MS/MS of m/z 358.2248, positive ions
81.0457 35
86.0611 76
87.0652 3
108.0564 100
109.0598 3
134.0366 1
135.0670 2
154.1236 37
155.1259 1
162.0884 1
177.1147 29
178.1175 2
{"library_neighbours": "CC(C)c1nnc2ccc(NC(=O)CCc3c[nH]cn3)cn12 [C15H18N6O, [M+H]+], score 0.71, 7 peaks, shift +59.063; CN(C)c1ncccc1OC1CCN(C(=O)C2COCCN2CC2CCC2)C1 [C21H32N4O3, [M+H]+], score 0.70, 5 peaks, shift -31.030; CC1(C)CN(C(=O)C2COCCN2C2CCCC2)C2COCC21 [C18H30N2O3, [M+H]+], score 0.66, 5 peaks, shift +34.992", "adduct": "[M+H]+", "candidate_formulas": "C13H33Cl2N7 (+0.2 ppm), C19H27N5O2 (+2.9 ppm), C18H31NO6 (+6.7 ppm), C13H32ClN5O4 (+9.1 ppm); 29 CHNOPSFCl formulas within 10 ppm", "formula": "C19H27N5O2", "smiles": "c1(C(C)C)nnc2ccc(NC(=O)C3COCCN3C3CCCC3)cn12", "instrument": "Bruker timsTOF Pro 2", "collision_energy": "60 eV", "ccs": "193.4"}
